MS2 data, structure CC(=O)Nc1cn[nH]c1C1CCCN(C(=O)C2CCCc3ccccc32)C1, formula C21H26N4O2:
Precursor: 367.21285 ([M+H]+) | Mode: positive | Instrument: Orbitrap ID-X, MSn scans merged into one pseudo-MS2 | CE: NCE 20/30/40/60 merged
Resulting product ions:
# MAJOR (over 30%)
91.05419 [C7H7+]	131.08542 [C10H11+]	133.07598 [C8H9N2+]	150.10260 [C8H12N3+]	191.12922 [C10H15N4+]	209.13979 [C10H17N4O+]
# MODERATE (5 to 30%)
65.03855 [C5H5+]	70.06506 [C4H8N+]	79.05418 [C6H7+]	96.05563 [C4H6N3+]	115.05420 [C9H7+]	116.06202 [C9H8+]	118.05251 [C7H6N2+]	121.07600 [C7H9N2+]	140.08180 [C6H10N3O+]	167.12916 [C8H15N4+]	174.10271 [C10H12N3+]	180.11319 [C9H14N3O+]	192.11321 [C10H14N3O+]	367.21335 [C21H27N4O2+]
